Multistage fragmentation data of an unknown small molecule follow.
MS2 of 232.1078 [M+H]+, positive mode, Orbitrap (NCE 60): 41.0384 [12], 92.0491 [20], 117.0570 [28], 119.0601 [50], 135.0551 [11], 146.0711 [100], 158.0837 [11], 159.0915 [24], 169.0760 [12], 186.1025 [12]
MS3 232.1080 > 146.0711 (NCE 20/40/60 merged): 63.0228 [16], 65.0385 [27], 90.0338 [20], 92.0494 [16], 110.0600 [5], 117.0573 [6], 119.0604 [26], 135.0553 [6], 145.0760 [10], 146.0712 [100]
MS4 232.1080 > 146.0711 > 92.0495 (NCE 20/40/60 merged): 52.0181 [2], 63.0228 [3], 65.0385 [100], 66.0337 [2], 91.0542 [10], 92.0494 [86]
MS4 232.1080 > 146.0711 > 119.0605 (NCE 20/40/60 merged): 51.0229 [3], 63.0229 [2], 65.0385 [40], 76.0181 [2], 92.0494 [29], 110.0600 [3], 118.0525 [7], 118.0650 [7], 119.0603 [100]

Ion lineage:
C12H14N3O2+ -(C4H6O2)-> C8H8N3+ -(C2H2N2)-> C6H6N+
C12H14N3O2+ -(C4H6O2)-> C8H8N3+ -(CHN)-> C7H7N2+
formula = C12H13N3O2
smiles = c1c(C)cnc2c1c(C1CC1)nn2CC(=O)O
